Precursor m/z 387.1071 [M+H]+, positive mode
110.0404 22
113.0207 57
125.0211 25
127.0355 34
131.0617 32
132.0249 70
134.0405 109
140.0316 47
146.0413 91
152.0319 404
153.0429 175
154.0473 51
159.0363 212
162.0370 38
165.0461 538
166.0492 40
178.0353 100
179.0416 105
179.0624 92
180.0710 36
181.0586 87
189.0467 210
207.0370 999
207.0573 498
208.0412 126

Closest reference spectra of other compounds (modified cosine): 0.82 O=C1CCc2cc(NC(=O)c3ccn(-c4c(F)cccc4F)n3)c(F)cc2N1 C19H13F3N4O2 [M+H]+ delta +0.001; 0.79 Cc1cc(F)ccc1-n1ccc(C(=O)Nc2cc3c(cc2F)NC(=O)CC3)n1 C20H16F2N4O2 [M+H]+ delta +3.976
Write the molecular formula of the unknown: C19H13F3N4O2
Can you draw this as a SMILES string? C1CC(=O)Nc2cc(F)c(NC(=O)c3ccn(-c4ccc(F)cc4F)n3)cc21
Instrument: Bruker timsTOF Pro 2
Energy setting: 60 eV
Collision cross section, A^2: 199.6
